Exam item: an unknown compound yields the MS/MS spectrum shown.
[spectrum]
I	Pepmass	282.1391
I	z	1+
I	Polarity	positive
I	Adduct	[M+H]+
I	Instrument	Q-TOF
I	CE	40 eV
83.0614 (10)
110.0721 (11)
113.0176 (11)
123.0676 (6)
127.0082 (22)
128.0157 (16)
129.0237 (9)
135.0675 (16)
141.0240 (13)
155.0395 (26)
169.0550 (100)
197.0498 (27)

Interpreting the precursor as [M+H]+ gives M = 282.1391 - 1.0073, i.e. 281.1318 Da.
Of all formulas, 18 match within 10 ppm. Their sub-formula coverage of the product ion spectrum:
C12H19N5OS +2.8 ppm, 100%
C10H21FN3O3P +4.9 ppm, 94%
C14H20ClN3O +8.3 ppm, 94%
Peak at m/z 128.0157: consistent with C5H6NOS+ from C12H19N5OS, impossible for C14H20ClN3O.
Given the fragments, C12H19N5OS is the most plausible formula (+2.8 ppm; RDBE 6).
Taking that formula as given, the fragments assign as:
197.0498 C7H9N4OS+, loss of C5H11N
169.0550 C6H9N4S+, loss of C6H11NO
155.0395 C5H7N4S+, loss of C7H13NO
141.0240 C4H5N4S+, loss of C8H15NO
129.0237 C3H5N4S+, loss of C9H15NO
128.0157 C5H6NOS+, loss of C7H14N4
127.0082 C3H3N4S+, loss of C9H17NO
123.0676 C5H7N4+, loss of C7H13NOS
110.0721 C5H8N3+, loss of C7H12N2OS
Bond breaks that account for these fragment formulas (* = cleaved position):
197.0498 *C(=O)CSc1nnc(N)n1CC=C
169.0550 *CSc1nnc(N)n1CC=C
155.0395 *Sc1nnc(N)n1CC=C
141.0240 *CSc1nnc(N)n1C*
Top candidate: 2-{[5-amino-4-(prop-2-en-1-yl)-4H-1,2,4-triazol-3-yl]sulfanyl}-N-(cyclobutylmethyl)acetamide, C12H19N5OS, SMILES C(=C)Cn1c(N)nnc1SCC(=O)NCC1CCC1
